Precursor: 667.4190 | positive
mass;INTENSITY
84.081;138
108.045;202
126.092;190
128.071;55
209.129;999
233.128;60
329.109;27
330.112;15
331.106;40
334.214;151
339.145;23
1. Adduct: [2M+H]+
2. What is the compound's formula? C18H27N3O3
3. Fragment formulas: 334.214 C18H28N3O3+; 209.129 C11H17N2O2+; 126.092 C7H12NO+; 108.045 C6H6NO+; 84.081 C5H10N+
4. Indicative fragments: 84.081 = tetrahydropyridinium (piperidine type)
5. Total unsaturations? 7
6. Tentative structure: C1CCCC(c2ccc(C(=O)N3CCC(OC)C3)n2C)N1C(C)=O
7. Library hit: 1-(2-{5-[(3R)-3-methoxypyrrolidine-1-carbonyl]-1-methyl-1H-pyrrol-2-yl}piperidin-1-yl)ethan-1-one
8. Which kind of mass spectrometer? Bruker timsTOF Pro 2
9. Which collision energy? 20/40/60 eV combined
10. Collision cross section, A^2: 254.6
